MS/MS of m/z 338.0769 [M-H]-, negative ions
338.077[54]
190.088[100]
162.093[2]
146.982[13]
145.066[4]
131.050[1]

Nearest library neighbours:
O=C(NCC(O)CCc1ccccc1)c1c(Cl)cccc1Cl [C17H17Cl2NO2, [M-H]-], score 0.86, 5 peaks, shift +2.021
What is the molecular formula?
C17H16ClF2NO2
Fragment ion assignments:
190.088 C11H12NO2-; 146.982 C6H2ClF2-; 145.066 C10H9O-
Structure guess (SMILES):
c1ccc(CCC(O)CNC(=O)c2cc(F)c(F)cc2Cl)cc1
Instrument:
Bruker timsTOF Pro 2
Energy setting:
stepped 20/40/60 eV
CCS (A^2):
188.5
